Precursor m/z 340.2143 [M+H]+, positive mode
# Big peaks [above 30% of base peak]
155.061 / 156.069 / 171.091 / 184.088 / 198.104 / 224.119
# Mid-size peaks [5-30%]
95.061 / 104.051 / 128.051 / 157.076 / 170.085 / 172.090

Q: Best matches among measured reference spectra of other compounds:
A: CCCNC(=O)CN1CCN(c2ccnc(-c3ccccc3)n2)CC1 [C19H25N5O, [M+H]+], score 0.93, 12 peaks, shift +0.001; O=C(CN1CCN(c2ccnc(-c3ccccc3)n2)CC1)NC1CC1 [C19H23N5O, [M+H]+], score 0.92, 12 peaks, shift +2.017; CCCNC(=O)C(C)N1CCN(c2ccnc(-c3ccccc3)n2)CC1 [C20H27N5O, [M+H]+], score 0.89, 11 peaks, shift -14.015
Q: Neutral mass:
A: 339.2059
Q: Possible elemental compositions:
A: C11H27ClFN9 (+2.4 ppm), C15H33NO5S (-2.7 ppm), C19H25N5O (+3.3 ppm), C15H31ClFN3O2 (-5.5 ppm), C16H29N5OS (-6.7 ppm); 20 CHNOPSFCl formulas within 10 ppm
Q: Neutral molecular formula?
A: C19H25N5O
Q: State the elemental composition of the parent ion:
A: C19H26N5O+
Q: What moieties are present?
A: amide, tertiary amine, benzene ring, piperazine, pyrimidine
Q: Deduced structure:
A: CC(C)NC(=O)CN1CCN(c2ccnc(-c3ccccc3)n2)CC1
Q: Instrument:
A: Bruker timsTOF Pro 2
Q: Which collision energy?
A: 60 eV
Q: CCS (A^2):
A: 192.9
